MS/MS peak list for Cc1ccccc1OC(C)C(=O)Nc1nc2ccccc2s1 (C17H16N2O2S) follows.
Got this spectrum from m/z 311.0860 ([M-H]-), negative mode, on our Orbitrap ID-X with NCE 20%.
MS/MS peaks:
strong (>30%): 311.0849 [C17H15N2O2S-]
medium (5-30%): 239.0638 [C14H11N2S-] 150.0011 107.0496 [C7H7O-]
weak (<5%): 203.0275 [C10H7N2OS-] 149.0170 [C7H5N2S-]
